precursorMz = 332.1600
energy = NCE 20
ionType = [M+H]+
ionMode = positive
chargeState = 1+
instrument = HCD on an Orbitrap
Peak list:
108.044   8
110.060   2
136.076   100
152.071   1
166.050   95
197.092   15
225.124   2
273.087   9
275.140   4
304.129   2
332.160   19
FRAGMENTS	273.087 C14H13N2O4+; 197.092 C9H13N2O3+; 166.050 C8H8NO3+; 136.076 C8H10NO+; 108.044 C6H6NO+
FORMULA	C17H21N3O4
RDBE	9
SMILES	c1ccnc(OCC)c1CN(C)C(=O)c1ccc(OC)nc1OC
